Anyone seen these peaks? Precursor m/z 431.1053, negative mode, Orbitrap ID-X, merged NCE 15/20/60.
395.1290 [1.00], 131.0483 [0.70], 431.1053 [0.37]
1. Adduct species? [M+Cl]-
2. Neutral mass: 396.1368
3. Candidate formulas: C19H20N6O2S (-2.4 ppm), C16H26FO8P (+2.4 ppm), C12H27Cl2FN4O5 (+4.2 ppm); 81 CHNOPSFCl formulas within 5 ppm
4. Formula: C19H20N6O2S
5. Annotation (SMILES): Cn1nnnc1-c1cccc(NC(=O)CCC(=O)N2CCc3sccc3C2)c1
